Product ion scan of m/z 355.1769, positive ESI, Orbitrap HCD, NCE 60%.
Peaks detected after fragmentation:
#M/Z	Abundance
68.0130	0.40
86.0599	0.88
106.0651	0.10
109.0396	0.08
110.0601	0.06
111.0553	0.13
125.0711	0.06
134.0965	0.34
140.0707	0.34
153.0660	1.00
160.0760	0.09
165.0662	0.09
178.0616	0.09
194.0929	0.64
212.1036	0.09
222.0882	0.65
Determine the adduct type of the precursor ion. [M+H]+. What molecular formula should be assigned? C19H22N4O3. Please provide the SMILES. C1COCCN1c1cc(=O)nc(CC(=O)N2c3ccccc3CC2C)[nH]1.
